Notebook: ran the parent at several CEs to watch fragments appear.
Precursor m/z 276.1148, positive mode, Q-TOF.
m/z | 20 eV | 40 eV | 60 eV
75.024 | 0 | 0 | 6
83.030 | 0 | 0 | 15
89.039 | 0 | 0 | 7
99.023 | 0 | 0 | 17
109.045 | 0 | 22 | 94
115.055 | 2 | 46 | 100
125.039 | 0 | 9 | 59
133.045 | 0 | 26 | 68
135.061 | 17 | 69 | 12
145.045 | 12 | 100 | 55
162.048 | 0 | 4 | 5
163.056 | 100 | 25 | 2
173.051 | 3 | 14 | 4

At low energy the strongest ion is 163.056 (C10H8FO+), but at high energy 115.055 (C9H7+) outgrows it.
adduct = [M+H]+
fragments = 163.056 C10H8FO+; 145.045 C10H6F+; 135.061 C9H8F+; 133.045 C9H6F+; 125.039 C10H5+; 115.055 C9H7+; 109.045 C7H6F+; 99.023 C8H3+
formula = C14H14FN3O2
smiles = Cc1noc(CNC(=O)C2CC2c2cccc(F)c2)n1
